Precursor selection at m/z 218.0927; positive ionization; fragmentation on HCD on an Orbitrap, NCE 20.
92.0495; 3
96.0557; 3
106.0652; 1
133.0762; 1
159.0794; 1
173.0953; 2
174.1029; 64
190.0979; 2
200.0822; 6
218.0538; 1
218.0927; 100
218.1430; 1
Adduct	[M+H]+
Formula	C11H11N3O2
Fragments	200.0822 C11H10N3O+, 174.1029 C10H12N3+
Groups	carboxylic acid, aniline nitrogen, benzene ring, pyrazole
Smiles	c1cc(Nc2ccn(C)n2)ccc1C(=O)O
